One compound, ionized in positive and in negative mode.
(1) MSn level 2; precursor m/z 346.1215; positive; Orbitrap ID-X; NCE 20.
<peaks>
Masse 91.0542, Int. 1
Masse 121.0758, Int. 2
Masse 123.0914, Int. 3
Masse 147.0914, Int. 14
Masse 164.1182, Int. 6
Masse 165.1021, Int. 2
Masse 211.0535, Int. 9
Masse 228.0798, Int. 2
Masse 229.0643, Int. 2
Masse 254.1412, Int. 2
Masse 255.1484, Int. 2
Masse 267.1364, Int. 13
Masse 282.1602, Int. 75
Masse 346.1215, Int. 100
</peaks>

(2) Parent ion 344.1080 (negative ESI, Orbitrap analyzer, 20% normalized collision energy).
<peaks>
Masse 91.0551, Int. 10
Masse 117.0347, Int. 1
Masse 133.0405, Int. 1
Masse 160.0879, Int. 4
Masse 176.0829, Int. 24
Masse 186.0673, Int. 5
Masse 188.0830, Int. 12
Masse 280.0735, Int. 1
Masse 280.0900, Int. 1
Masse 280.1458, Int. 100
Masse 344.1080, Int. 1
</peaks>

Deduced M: 345.1142 from 346.1215 as [M+H]+, 345.1153 from 344.1080 as [M-H]-.
{"formula": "C17H19N3O3S", "fragments": "from the [M+H]+ precursor, 282.1602 C17H20N3O+, 267.1364 C16H17N3O+, 211.0535 C9H11N2O2S+, 164.1182 C9H14N3+, 147.0914 C9H11N2+", "smiles": "Cc1cc2c(cc1NC(=O)Cc1ccccc1)N(C)S(=O)(=O)N2C"}
